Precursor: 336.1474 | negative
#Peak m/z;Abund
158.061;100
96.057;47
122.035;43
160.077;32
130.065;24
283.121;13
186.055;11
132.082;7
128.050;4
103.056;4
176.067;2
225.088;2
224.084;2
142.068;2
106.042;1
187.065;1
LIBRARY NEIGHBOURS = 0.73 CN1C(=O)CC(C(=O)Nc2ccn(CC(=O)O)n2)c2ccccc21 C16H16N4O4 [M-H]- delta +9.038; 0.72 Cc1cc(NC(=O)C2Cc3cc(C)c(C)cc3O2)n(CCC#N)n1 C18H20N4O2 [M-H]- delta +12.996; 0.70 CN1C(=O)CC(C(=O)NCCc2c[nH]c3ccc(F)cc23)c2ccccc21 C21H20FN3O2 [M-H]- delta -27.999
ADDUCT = [M-H]-
FORMULA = C18H19N5O2
RDBE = 12
NAME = N-[1-(2-cyanoethyl)-5-methyl-1H-pyrazol-3-yl]-1-methyl-2-oxo-1,2,3,4-tetrahydroquinoline-4-carboxamide
SMILES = Cc1cc(NC(=O)C2CC(=O)N(C)c3ccccc32)nn1CCC#N
INSTRUMENT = Bruker timsTOF Pro 2
COLLISION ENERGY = 40 eV
CCS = 190.8
